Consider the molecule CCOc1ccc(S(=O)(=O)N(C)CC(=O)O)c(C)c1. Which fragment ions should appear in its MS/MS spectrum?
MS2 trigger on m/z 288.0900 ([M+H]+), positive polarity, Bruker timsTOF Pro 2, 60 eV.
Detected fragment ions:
77.0396	100
107.0499	40
79.0554	18
91.0550	6
123.0449	3
Collision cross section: 161.6
